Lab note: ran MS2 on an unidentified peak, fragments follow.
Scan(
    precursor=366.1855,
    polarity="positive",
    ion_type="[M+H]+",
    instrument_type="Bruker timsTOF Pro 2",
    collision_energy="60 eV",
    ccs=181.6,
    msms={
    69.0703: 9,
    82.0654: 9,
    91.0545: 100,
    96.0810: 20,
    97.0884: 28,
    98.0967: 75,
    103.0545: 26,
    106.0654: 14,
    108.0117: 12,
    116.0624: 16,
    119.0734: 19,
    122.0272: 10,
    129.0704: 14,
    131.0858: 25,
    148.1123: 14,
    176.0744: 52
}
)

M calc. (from [M+H]+): 366.1855 - 1.0073 = 365.1782 Da
Mass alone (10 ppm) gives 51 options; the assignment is C18H27N3O3S, error +2.5 ppm, RDBE 7.
Working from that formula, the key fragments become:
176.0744 C7H14NO2S+, loss of C11H14N2O
103.0545 C8H7+, loss of C10H21N3O3S
98.0967 C6H12N+, loss of C12H16N2O3S
97.0884 C6H11N+, loss of C12H17N2O3S
91.0545 C7H7+, loss of C11H21N3O3S
Likely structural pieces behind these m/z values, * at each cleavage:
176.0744 *CC1CCN(S(C)(=O)=O)CC1
98.0967 *CC1CCN(*)CC1
97.0884 *CC1CCN(*)CC1
Everything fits CS(=O)(=O)N1CCC(CNC(=O)NCC2(c3ccccc3)CC2)CC1, a C18H27N3O3S molecule.
